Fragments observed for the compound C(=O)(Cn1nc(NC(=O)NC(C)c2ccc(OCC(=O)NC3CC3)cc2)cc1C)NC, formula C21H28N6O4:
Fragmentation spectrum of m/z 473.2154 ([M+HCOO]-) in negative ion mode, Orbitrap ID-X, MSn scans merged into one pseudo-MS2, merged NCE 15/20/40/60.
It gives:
- intense (> 30 %): 41.998; 190.087; 427.210; 167.094; 108.057; 110.072; 95.049; 44.998; 132.082; 93.035
- moderate (5–30 %): 162.056; 114.056
